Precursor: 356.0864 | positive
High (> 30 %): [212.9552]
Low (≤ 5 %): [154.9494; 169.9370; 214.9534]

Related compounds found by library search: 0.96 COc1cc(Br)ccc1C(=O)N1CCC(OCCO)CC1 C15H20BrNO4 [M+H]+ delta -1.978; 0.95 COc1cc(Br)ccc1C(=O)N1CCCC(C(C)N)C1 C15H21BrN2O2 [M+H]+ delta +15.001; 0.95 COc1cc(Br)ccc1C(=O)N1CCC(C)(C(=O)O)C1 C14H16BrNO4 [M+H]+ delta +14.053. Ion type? [M+H]+. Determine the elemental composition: C16H22BrNO3. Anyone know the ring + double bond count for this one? 6. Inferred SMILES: COc1cc(Br)ccc1C(=O)NCC(O)C1CCCCC1. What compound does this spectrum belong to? 4-bromo-N-(2-cyclohexyl-2-hydroxyethyl)-2-methoxybenzamide. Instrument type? Bruker timsTOF Pro 2. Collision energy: 40 eV. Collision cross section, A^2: 178.6.
